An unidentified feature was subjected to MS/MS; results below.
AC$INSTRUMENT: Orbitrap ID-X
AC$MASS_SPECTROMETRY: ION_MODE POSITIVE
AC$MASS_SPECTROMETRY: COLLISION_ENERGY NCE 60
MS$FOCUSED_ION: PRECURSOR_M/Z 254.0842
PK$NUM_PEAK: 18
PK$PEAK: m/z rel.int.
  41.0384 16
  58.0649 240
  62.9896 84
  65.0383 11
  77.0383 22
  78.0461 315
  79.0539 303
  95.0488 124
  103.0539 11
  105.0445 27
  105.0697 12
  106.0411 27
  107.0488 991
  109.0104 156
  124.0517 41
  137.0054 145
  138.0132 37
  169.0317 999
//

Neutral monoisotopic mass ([M+H]+): 254.0842 - 1.0073 = 253.0769 Da
A 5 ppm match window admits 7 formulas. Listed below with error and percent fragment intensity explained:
C12H15NO3S -1.3 ppm, 99%
C7H16ClN5OS +2.0 ppm, 59%
C13H8FN5 +2.2 ppm, 55%
C10H9F2N5O -2.3 ppm, 87%
C6H16N5O2PS +2.7 ppm, 71%
Peak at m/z 109.0104: consistent with C6H5S+ from C12H15NO3S, impossible for C10H9F2N5O.
The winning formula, C12H15NO3S, shows a -1.3 ppm deviation and RDBE 6.
Fragment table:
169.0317 C8H9O2S+, loss of C4H7NO
109.0104 C6H5S+, loss of C6H11NO3
79.0539 C6H7+, loss of C6H9NO3S
78.0461 C6H6+, loss of C6H10NO3S
58.0649 C3H8N+, loss of C9H8O3S
Assigned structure CS(=O)(=O)c1ccccc1CC(=O)NC1CC1; molecular formula C12H15NO3S.
